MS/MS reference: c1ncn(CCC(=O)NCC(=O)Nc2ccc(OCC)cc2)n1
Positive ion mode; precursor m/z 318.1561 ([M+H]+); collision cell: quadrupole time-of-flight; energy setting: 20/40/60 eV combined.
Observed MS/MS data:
mz = 181.0726 | I = 100 | ann = C7H9N4O2+
mz = 124.0512 | I = 78 | ann = C5H6N3O+
mz = 112.0397 | I = 56 | ann = C5H6NO2+
mz = 138.0918 | I = 55 | ann = C8H12NO+
mz = 153.0778 | I = 53 | ann = C6H9N4O+
mz = 122.0604 | I = 25 | ann = C7H8NO+
mz = 84.0450 | I = 25 | ann = C4H6NO+
mz = 318.1568 | I = 19 | ann = C15H20N5O3+
mz = 150.0557 | I = 17 | ann = C8H8NO2+
mz = 110.0603 | I = 11 | ann = C6H8NO+
mz = 249.1240 | I = 8 | ann = C13H17N2O3+
mz = 251.1221 | I = 8
mz = 107.0495 | I = 7 | ann = C7H7O+
mz = 70.0404 | I = 7 | ann = C2H4N3+
mz = 108.0446 | I = 7 | ann = C6H6NO+
mz = 77.0389 | I = 4 | ann = C6H5+
mz = 95.0497 | I = 4 | ann = C6H7O+
mz = 192.1028 | I = 3
mz = 300.1461 | I = 3 | ann = C15H18N5O2+
Ion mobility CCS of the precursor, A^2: 172.2
